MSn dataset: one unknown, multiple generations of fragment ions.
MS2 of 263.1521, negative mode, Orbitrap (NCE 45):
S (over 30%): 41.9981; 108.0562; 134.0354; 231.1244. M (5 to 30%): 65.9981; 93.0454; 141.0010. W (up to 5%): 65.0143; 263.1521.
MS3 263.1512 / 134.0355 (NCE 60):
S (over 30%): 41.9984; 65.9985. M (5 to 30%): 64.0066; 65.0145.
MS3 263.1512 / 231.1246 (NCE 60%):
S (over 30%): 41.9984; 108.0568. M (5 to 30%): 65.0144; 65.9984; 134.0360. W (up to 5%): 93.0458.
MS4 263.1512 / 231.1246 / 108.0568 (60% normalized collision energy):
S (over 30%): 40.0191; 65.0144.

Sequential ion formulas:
C13H19N4O2-, minus C7H15NO gives C6H4N3O-
C13H19N4O2-, minus CH4O gives C12H15N4O-, minus C7H9NO gives C5H6N3-
Adduct: [M-H]-
Formula: C13H20N4O2
Smiles: COC1(C)CCCN(C(=O)Nc2ccnnc2C)C1
